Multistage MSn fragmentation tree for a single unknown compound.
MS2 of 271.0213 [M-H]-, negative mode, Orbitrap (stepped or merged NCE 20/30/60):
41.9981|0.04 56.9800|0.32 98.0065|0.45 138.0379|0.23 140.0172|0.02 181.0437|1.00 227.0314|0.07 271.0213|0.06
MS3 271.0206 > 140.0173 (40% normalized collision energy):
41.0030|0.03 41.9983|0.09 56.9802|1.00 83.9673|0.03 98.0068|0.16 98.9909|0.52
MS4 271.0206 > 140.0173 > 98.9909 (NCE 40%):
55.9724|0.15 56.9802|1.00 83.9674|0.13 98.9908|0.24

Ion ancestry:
C10H11N2O3S2- -(C4H5NO2S)-> C6H6NOS- -(C2H3N)-> C4H3OS-
What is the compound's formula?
C10H12N2O3S2
Proposed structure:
Cc1nc(C(=O)NC2(C(=O)O)CCSC2)cs1
